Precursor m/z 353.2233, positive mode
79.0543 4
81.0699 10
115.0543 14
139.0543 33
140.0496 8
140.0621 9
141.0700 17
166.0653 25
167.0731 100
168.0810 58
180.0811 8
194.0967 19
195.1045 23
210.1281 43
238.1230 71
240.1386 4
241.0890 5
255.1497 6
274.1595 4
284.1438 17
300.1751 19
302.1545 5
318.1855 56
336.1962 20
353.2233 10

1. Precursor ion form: [M+H]+
2. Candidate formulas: C19H29FN2O3 (-0.6 ppm), C20H33O3P (-2.0 ppm), C22H28N2O2 (+2.7 ppm), C14H33ClN6S (-4.5 ppm); 15 CHNOPSFCl formulas within 5 ppm
3. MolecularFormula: C22H28N2O2
4. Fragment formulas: 318.1855 C22H24NO+; 238.1230 C16H16NO+; 210.1281 C15H16N+; 168.0810 C12H10N+; 167.0731 C12H9N+
5. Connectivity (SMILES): CC(C)c1ccc(-c2ccc(NC3CCC(O)CC3)c(C(N)=O)c2)cc1
6. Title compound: Grp94 Inhibitor-1
7. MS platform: Orbitrap ID-X, MSn scans merged into one pseudo-MS2
8. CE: merged NCE 20/30/40/60
